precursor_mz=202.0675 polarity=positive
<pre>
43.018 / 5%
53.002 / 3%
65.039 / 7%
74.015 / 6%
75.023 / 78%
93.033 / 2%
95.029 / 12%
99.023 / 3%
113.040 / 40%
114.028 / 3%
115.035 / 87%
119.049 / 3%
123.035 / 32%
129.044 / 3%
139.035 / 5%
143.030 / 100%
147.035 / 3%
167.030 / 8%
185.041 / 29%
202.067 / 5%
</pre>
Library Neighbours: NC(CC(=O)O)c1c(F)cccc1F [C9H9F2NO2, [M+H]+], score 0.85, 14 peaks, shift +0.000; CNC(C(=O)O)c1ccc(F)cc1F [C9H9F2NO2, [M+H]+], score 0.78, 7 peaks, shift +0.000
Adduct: [M+H]+
Neutral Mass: 201.0601
Formula: C9H9F2NO2
Precursor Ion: C9H10F2NO2+
Fragments: 185.041 C9H7F2O2+; 167.030 C9H5F2O+; 139.035 C8H5F2+; 115.035 C6H5F2+; 95.029 C6H4F+; 75.023 C6H3+; 74.015 C6H2+; 43.018 C2H3O+
Smiles: NC(CC(=O)O)c1ccc(F)cc1F
Instrument: Orbitrap ID-X, MSn scans merged into one pseudo-MS2
Collision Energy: merged NCE 15/20/40/60
